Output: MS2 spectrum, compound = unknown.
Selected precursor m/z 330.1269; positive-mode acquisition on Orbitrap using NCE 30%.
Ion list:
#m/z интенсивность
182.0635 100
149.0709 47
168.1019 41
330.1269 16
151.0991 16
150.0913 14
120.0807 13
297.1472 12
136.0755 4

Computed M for [M+H]+: 330.1269 - 1.0073 = 329.1196
Mass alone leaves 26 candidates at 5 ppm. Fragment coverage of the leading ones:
C17H19N3O2S -0.5 ppm, 100%
C8H21FN7O2PS -0.9 ppm, 81%
C14H20FN3O3S -4.0 ppm, 95%
Note: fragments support C17H19N3O2S best. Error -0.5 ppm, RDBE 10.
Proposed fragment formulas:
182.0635 C9H12NOS+, loss of C8H8N2O
151.0991 C9H13NO+, loss of C8H7N2OS
150.0913 C9H12NO+, loss of C8H8N2OS
149.0709 C8H9N2O+, loss of C9H11NOS
120.0807 C8H10N+, loss of C9H10N2O2S
Annotation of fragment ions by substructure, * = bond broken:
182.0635 *SCc1ncc(C)c(OC)c1C
151.0991 *Cc1ncc(C)c(OC)c1C
150.0913 *Cc1ncc(C)c(OC)c1C
149.0709 *c1nc2ccc(OC)cc2[nH]1
It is Ufiprazole, C17H19N3O2S; SMILES string COc1ccc2nc(SCc3ncc(C)c(OC)c3C)[nH]c2c1.
